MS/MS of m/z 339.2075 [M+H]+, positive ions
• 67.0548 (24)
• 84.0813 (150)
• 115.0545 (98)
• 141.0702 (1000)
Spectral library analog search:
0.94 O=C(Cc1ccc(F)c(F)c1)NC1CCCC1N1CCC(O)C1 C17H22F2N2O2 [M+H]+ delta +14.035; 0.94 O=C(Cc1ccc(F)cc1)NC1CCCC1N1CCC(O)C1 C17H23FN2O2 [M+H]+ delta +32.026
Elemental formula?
C21H26N2O2
Fragment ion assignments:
141.0702 C11H9+; 84.0813 C5H10N+
Suggested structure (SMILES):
O=C(Cc1cccc2ccccc12)NC1CCCC1N1CCC(O)C1
MS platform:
Bruker timsTOF Pro 2
Collision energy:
60 eV
Collision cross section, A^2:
183.5
